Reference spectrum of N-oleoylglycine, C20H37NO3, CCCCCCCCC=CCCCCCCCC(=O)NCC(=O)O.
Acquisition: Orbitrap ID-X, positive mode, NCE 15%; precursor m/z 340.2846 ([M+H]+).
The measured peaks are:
76.039 (100)
265.253 (13)
340.285 (10)
247.243 (6)
